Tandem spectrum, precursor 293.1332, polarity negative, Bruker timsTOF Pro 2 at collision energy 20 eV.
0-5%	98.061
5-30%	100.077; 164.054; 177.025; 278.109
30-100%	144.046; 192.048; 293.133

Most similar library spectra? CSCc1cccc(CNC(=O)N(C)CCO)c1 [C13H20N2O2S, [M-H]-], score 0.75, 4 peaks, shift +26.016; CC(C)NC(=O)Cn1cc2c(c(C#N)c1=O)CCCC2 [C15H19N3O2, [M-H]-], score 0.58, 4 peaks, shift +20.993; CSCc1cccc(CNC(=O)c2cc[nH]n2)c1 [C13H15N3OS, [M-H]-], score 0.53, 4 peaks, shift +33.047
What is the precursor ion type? [M-H]-
Formula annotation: C15H22N2O2S
Exercise: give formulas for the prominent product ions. 278.109 C14H18N2O2S-, 192.048 C10H10NOS-, 177.025 C9H7NOS-, 164.054 C9H10NS-, 144.046 C9H6NO-
Which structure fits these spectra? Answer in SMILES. CSCc1cccc(CNC(=O)N2CCCC2CO)c1
Substance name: (2S)-2-(hydroxymethyl)-N-({3-[(methylsulfanyl)methyl]phenyl}methyl)pyrrolidine-1-carboxamide
